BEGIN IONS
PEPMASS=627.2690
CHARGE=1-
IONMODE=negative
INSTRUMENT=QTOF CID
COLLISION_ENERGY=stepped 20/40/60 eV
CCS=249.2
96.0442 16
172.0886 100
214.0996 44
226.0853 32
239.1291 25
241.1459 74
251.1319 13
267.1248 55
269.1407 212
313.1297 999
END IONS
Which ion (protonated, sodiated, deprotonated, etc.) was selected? [2M-H]-. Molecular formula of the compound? C16H18N4O3. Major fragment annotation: 313.1297 C16H17N4O3-; 269.1407 C15H17N4O-; 267.1248 C15H15N4O-; 241.1459 C14H17N4-; 172.0886 C10H10N3-. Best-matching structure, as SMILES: Cc1nc(C)n(-c2ccc(C(=O)N(CC(=O)O)C3CC3)cc2)n1.
